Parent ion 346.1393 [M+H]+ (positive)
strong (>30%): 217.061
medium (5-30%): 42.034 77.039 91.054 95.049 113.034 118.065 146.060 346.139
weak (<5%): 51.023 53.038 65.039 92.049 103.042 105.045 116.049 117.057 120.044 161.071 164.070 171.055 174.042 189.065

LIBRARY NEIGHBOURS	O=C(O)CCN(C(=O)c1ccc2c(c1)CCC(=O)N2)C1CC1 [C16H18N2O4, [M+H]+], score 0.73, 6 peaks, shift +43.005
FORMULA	C17H19N3O5
SMILES	CC1(c2cccc(C(=O)N3CC4COCC(C3)O4)c2)NC(=O)NC1=O
INSTRUMENT	Orbitrap ID-X, MSn scans merged into one pseudo-MS2
COLLISION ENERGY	NCE 20/30/40/60 merged
